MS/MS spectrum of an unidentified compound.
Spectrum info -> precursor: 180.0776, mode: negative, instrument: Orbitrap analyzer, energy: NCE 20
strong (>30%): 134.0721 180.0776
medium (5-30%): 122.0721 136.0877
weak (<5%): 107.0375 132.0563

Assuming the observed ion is [M-H]-, M is 180.0776 + 1.0073 = 181.0849 Da.
C8H11N3O2 (-1.4 ppm, RDBE 5) is the single formula within the 5 ppm limit.
Peak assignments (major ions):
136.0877 C7H10N3-, loss of carbon dioxide (CO2)
134.0721 C7H8N3-, loss of formic acid (or H2O + CO) (CH2O2)
122.0721 C6H8N3-, loss of C2H2O2
These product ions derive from O=C(O)Cn1nnc2c1CCCC2, molecular formula C8H11N3O2.
